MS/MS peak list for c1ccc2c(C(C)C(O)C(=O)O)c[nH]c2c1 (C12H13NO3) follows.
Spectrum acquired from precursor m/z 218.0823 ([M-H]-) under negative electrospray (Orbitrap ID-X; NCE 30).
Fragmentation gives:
>30%: [218.0814 172.0764 116.0503]
5-30%: [156.0816 142.0660 75.0084 72.9928]
<5%: [200.0709 157.0531 144.0816 44.9978]
